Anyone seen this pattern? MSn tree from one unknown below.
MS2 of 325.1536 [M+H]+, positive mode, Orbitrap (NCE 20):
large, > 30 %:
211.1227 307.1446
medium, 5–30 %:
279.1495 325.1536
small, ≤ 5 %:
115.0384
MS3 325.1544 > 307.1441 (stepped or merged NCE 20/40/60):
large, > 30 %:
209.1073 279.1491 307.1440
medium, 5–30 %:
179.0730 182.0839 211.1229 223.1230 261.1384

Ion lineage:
C19H21N2O3+ -(H2O)-> C19H19N2O2+
{"formula": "C19H20N2O3", "smiles": "CCn1c2ccccc2c2cc(NC(=O)CCCC(=O)O)ccc21", "name": "5-[(9-ethyl-9H-carbazol-3-yl)amino]-5-oxopentanoic acid"}
